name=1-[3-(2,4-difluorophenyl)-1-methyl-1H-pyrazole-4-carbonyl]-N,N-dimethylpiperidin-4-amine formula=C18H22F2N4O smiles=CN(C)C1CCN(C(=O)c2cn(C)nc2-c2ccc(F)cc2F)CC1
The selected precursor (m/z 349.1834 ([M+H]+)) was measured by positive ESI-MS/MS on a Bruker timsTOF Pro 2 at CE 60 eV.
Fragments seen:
125.0204 44
145.0460 83
152.0316 287
164.0422 157
166.0123 48
180.0266 249
221.0530 999 C11H7F2N2O+
CCS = 178.0
